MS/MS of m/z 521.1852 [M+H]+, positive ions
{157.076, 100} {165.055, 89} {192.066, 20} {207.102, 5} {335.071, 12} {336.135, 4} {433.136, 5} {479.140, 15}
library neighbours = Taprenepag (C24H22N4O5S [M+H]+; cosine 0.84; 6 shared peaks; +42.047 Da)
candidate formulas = C17H32F4O13 (0.0 ppm), C27H28N4O5S (-0.2 ppm), C32H28ClF3O (-0.3 ppm), C28H35ClFO2PS (+2.2 ppm), C20H32ClF3N2O8 (-3.9 ppm); 232 CHNOPSFCl formulas within 5 ppm
formula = C27H28N4O5S
neutral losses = C3H6 (propene) to 479.140
class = Organoheterocyclic compounds > Azoles > Pyrazoles
smiles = C(=O)(COc1cccc(CN(Cc2ccc(-n3cccn3)cc2)S(=O)(=O)c2cccnc2)c1)OC(C)C
name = Taprenepag isopropyl
instrument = Orbitrap ID-X
collision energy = NCE 30
